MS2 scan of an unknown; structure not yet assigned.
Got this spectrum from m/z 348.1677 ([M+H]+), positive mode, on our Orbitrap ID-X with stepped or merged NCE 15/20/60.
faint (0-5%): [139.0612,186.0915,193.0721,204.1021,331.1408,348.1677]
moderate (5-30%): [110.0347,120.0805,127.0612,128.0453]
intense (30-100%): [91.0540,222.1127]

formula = C16H21N5O4
groups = amide; alcohol; secondary amine; aniline nitrogen; benzene ring; imidazole
smiles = NC(=O)c1ncn(C2OC(CNCc3ccccc3)C(O)C2O)c1N
